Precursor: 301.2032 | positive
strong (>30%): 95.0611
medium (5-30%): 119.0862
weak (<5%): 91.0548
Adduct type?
[M+H]+
Formulas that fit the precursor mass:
C9H26ClFN8 (+2.1 ppm), C17H24N4O (+3.0 ppm), C16H29ClN2O (-3.1 ppm); 11 CHNOPSFCl formulas within 10 ppm
Top-ranked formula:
C17H24N4O
What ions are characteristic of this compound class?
91.0548 = benzyl/tropylium
Give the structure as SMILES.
Cc1cc(C)cc(CC(C)NC(=O)NCc2nccn2C)c1
Instrument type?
Bruker timsTOF Pro 2
Collision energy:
60 eV
Collision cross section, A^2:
168.8
